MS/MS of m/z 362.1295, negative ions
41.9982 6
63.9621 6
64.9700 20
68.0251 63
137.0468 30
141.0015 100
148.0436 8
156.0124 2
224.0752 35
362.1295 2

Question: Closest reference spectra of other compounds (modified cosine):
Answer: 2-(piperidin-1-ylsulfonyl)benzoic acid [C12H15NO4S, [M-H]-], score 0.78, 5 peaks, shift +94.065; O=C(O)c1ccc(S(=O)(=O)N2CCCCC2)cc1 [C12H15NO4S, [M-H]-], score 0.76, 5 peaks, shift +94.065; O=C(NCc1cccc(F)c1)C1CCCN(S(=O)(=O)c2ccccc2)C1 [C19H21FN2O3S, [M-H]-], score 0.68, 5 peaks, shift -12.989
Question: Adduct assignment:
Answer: [M-H]-
Question: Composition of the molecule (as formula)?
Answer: C16H21N5O3S
Question: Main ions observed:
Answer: 224.0752 C11H14NO2S-, 141.0015 C6H5O2S-, 137.0468 C5H5N4O-, 68.0251 C2H2N3-, 64.9700 HO2S-
Question: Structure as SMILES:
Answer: O=C(NCCn1cncn1)c1ccccc1S(=O)(=O)N1CCCCC1
Question: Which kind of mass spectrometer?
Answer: Orbitrap ID-X
Question: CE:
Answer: NCE 30
